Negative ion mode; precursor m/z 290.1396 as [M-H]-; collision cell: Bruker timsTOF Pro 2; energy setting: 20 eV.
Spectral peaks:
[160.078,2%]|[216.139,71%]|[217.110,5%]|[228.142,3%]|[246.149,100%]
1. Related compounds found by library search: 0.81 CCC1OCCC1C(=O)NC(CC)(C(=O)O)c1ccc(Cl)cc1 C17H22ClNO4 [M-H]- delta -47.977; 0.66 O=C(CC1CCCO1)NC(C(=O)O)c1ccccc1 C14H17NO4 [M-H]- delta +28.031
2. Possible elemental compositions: C16H21NO4 (-0.6 ppm), C11H21F4NO3 (+3.8 ppm), C17H17N5 (-5.2 ppm), C12H17N7O2 (+8.6 ppm); 16 CHNOPSFCl formulas within 10 ppm
3. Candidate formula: C16H21NO4
4. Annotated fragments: 246.149 C15H20NO2-; 217.110 C13H15NO2-; 216.139 C14H18NO-
5. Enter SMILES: CCC(NC(=O)C1CCCOC1)(C(=O)O)c1ccccc1
